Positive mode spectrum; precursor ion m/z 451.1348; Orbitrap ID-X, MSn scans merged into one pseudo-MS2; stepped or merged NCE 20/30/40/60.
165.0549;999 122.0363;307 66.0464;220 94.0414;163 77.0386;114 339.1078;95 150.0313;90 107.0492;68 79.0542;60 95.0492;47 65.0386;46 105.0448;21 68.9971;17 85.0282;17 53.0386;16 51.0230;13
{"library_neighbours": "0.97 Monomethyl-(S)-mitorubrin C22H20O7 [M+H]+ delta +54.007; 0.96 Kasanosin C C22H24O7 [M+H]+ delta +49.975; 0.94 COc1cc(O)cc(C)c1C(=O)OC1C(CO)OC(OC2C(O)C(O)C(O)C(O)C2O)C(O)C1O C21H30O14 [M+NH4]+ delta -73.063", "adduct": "[M+H]+", "formula": "C20H22N2O10", "fragments": "339.1078 C16H19O8+, 165.0549 C9H9O3+, 150.0313 C8H6O3+, 122.0363 C7H6O2+, 107.0492 C7H7O+, 94.0414 C6H6O+, 79.0542 C6H7+, 77.0386 C6H5+", "diagnostic_ions": "77.0386 = phenyl", "class": "Pyrimidine nucleosides", "np_class": "Carbohydrates; Nucleosides", "smiles": "COc1cc(O)cc(C)c1C(=O)OC1C(CO)OC(n2ccc(=O)[nH]c2=O)C1OC(C)=O", "name": "kipukasin B"}
